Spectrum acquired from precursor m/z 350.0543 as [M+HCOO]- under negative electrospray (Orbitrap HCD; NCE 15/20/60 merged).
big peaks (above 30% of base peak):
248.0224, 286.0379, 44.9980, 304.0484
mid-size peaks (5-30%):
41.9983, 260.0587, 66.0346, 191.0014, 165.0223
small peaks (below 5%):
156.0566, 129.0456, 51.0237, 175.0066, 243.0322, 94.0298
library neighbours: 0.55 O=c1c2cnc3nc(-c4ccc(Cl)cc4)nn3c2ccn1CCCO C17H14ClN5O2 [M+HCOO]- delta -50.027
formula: C14H12ClN3O3
fragments: 304.0484 C14H11ClN3O3-, 286.0379 C14H9ClN3O2-, 248.0224 C11H7ClN3O2-
rdbe: 10
class: Azolidines / Imidazolidines
smiles: N1(c2ccc(C#N)c(Cl)c2C)C(=O)C2C(O)CCN2C1=O
